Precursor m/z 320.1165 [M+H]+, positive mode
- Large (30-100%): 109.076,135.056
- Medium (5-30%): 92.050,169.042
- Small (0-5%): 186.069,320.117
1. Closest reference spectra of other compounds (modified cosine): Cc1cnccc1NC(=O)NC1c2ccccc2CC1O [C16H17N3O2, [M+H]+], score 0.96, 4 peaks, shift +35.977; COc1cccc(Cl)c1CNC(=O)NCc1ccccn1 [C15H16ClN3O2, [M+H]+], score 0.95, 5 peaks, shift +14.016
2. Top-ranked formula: C16H18ClN3O2
3. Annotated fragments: 186.069 C9H13ClNO+; 169.042 C9H10ClO+; 135.056 C7H7N2O+; 109.076 C6H9N2+; 92.050 C6H6N+
4. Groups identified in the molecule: methoxy, urea, benzene ring, pyridine, aryl chloride
5. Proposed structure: COCC(NC(=O)NCc1ccccn1)c1ccc(Cl)cc1
6. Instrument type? Bruker timsTOF Pro 2
7. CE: 20 eV
8. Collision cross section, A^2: 177.6
